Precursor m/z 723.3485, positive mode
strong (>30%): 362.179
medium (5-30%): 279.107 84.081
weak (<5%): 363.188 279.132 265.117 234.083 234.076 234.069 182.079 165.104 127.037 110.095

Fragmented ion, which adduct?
[2M+H]+
Formula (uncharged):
C18H21F2N5O
Precursor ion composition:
C36H43F4N10O2+
Which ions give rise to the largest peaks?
362.179 C18H22F2N5O+; 84.081 C5H10N+
Identify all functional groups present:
amide, secondary amine, benzene ring, piperidine, aryl fluoride
Inferred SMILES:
O=C(c1cn(C2CCNCC2)nn1)N(Cc1ccc(F)cc1F)C1CC1
Instrument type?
Bruker timsTOF Pro 2
Collision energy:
stepped 20/40/60 eV
CCS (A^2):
268.4
